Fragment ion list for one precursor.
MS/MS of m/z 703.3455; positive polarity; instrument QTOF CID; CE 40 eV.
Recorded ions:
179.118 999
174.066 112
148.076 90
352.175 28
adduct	[2M+H]+
precursor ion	C38H43N10O4+
formula	C19H21N5O2
smiles	CNC(=O)c1ccc(CN(C)Cc2c(O)nnn2-c2ccccc2)cc1
